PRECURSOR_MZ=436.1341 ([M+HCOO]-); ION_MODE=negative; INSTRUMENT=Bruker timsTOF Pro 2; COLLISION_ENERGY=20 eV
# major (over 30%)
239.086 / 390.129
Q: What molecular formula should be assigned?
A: C19H22FN3O3S
Q: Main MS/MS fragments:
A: 390.129 C19H21FN3O3S-; 239.086 C11H15N2O2S-
Q: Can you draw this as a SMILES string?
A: O=C(NCc1ccc(F)cc1)N1CCCN(S(=O)(=O)c2ccccc2)CC1
Q: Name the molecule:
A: 4-(benzenesulfonyl)-N-[(4-fluorophenyl)methyl]-1,4-diazepane-1-carboxamide
